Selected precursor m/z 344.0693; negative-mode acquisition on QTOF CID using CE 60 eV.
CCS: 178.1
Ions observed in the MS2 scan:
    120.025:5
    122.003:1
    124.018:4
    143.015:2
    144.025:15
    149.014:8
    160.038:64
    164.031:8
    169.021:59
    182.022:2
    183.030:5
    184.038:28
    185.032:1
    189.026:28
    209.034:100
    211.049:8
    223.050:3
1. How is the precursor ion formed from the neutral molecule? [M-H]-
2. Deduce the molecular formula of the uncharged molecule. C14H14F3N3O2S
3. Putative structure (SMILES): CC1(NS(=O)(=O)c2cnn(-c3cccc(C(F)(F)F)c3)c2)CC1
